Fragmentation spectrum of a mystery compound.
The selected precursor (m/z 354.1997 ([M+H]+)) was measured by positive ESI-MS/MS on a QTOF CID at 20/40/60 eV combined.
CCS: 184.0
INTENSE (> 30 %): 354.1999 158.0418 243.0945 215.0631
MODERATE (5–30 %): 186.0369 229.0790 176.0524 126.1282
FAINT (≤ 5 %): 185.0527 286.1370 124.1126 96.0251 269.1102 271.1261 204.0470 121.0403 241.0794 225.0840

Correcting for [M+H]+, the parent compound comes out at 354.1997 - 1.0073 = 353.1924 Da.
Mass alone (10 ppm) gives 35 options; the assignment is C18H25F2N3O2, error +2.7 ppm, RDBE 7.
Subformula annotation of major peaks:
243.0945 C11H13F2N2O2+, loss of C7H13N
229.0790 C10H11F2N2O2+, loss of C8H15N
215.0631 C9H9F2N2O2+, loss of C9H17N
186.0369 C8H6F2NO2+, loss of C10H20N2
185.0527 C8H7F2N2O+, loss of C10H19NO
158.0418 C7H6F2NO+, loss of C11H20N2O
126.1282 C8H16N+, loss of C10H10F2N2O2
The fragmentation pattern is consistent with O=C(c1cc(OCC(F)F)ccn1)N1CCCN(C2CCCC2)CC1, formula C18H25F2N3O2.
Some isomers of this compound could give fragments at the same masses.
